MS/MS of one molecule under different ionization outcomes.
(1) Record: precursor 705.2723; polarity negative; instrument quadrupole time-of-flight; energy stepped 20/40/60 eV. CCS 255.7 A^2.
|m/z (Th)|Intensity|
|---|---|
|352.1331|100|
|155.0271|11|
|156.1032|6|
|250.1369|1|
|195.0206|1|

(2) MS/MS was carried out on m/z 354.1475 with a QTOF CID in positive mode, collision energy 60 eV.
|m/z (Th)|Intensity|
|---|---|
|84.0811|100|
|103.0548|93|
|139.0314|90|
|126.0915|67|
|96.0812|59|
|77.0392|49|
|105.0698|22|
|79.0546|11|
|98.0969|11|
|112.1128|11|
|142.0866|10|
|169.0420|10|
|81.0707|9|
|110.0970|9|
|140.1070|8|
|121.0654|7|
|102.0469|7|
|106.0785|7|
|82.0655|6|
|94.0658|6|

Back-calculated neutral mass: 353.1398 from 705.2723 as [2M-H]-, 353.1402 from 354.1475 as [M+H]+.
Which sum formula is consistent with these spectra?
C18H24ClNO4
Q: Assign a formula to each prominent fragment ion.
from the [2M-H]- precursor, 352.1331 C18H23ClNO4-; 156.1032 C8H14NO2-; 155.0271 C8H8ClO-
State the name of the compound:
3-{1-[2-(4-chloro-3,5-dimethylphenoxy)acetyl]piperidin-3-yl}propanoic acid
Give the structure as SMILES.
Cc1cc(OCC(=O)N2CCCC(CCC(=O)O)C2)cc(C)c1Cl
